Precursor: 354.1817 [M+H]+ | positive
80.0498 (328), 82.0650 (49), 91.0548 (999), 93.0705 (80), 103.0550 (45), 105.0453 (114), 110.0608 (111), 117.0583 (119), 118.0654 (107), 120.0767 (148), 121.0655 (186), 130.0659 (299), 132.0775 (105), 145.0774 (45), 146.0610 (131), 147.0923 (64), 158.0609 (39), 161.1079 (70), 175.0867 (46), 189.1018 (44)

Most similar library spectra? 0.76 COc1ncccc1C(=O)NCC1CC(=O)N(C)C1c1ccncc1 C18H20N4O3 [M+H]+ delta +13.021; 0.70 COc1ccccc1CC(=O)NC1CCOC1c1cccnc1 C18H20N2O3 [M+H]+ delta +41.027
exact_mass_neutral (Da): 353.1739
Possible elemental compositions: C20H23N3O3 (+1.4 ppm), C17H27ClF3NO (+3.1 ppm), C16H19N9O (+9.0 ppm); 46 CHNOPSFCl formulas within 10 ppm
What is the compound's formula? C20H23N3O3
For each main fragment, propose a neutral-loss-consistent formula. 130.0659 C9H8N+; 91.0548 C7H7+; 80.0498 C5H6N+
Which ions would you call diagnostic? 91.0548 = benzyl/tropylium
What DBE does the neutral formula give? 11
Which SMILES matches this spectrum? COc1ccccc1CC(=O)NCC1CC(=O)N(C)C1c1ccncc1
Name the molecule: 2-(2-methoxyphenyl)-N-{[(2R,3S)-1-methyl-5-oxo-2-(pyridin-4-yl)pyrrolidin-3-yl]methyl}acetamide
MS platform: Bruker timsTOF Pro 2
Which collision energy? 60 eV
Collision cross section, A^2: 185.4
